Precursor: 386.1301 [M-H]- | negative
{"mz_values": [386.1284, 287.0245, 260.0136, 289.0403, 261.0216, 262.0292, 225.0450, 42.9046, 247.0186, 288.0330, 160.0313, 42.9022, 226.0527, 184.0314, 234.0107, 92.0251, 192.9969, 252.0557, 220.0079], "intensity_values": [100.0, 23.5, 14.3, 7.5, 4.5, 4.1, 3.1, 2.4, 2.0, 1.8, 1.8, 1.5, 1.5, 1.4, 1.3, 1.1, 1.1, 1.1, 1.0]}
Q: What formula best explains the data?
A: C18H19ClFN7
Q: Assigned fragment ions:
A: 289.0403 C12H7ClFN6-; 287.0245 C12H5ClFN6-
Q: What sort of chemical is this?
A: Benzene and substituted derivatives / Aniline and substituted anilines
Q: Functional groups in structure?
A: tertiary amine, aniline nitrogen, benzene ring, piperidine, pyrimidine, aryl fluoride, aryl chloride
Q: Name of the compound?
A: Falnidamol
Q: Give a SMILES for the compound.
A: CN1CCC(Nc2ncc3ncnc(Nc4ccc(F)c(Cl)c4)c3n2)CC1
Q: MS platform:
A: Orbitrap ID-X
Q: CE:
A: stepped or merged NCE 20/60
